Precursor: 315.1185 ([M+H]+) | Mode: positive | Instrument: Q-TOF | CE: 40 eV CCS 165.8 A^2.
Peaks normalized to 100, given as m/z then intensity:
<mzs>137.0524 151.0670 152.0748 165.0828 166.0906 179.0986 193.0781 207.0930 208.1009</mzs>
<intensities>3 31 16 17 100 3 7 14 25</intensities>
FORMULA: C14H19FN2O3S
NAME: 1-(6-fluoro-4-methyl-1,2,3,4-tetrahydroquinoxalin-1-yl)-2-(propane-1-sulfonyl)ethan-1-one
SMILES: CCCS(=O)(=O)CC(=O)N1CCN(C)c2cc(F)ccc21
